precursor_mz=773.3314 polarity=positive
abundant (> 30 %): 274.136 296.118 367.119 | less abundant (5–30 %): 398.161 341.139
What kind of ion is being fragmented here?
[2M+Na]+
Neutral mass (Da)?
375.1707
Proposed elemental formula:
C18H22FN5O3
What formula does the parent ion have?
C36H44F2N10NaO6+
Which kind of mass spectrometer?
Bruker timsTOF Pro 2
Which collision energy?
60 eV
CCS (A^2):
263.0
